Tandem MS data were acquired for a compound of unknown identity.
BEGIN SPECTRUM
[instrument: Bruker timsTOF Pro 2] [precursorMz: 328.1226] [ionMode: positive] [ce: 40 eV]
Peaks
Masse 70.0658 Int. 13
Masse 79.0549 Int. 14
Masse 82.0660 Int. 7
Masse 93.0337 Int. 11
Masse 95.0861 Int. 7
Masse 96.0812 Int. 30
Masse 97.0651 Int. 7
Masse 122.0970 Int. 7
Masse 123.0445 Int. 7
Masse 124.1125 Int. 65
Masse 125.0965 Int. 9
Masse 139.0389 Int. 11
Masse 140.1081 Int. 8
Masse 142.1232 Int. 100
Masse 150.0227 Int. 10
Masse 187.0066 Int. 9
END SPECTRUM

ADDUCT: [M+H]+
NEUTRAL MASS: 327.1140
PRECURSOR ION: C15H22NO5S+
FRAGMENTS: 142.1232 C8H16NO+, 124.1125 C8H14N+, 96.0812 C6H10N+
DIAGNOSTIC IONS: 70.0658 = pyrrolinium (proline/pyrrolidine immonium)
FORMULA: C15H21NO5S
RDBE: 6
GROUPS: phenol; methoxy; sulfonamide; benzene ring; pyrrolidine
SMILES: COc1cccc(O)c1S(=O)(=O)N1CCCC1C1CCCO1
